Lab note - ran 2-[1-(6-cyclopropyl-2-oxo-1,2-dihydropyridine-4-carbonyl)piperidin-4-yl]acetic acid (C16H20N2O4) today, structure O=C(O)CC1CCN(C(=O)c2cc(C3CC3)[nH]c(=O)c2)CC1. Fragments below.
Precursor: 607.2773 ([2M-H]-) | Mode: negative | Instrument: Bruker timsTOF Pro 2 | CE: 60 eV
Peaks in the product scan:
106.0661 3
134.0609 55
177.0663 4
231.1139 3
231.1502 10
259.1460 88
285.1247 4
303.1364 100
